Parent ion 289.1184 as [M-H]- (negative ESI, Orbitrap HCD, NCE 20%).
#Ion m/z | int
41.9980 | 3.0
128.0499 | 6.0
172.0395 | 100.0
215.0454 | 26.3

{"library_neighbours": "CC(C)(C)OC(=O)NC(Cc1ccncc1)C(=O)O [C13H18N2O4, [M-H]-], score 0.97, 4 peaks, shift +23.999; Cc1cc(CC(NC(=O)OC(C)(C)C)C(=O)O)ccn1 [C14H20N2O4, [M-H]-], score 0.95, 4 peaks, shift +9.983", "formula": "C15H18N2O4", "fragments": "215.0454 C11H7N2O3-; 172.0395 C10H6NO2-; 128.0499 C9H6N-; 41.9980 CNO-", "groups": "carboxylic acid; nitrile; carbamate; benzene ring", "smiles": "CC(C)(C)OC(=O)NC(Cc1ccccc1C#N)C(=O)O"}
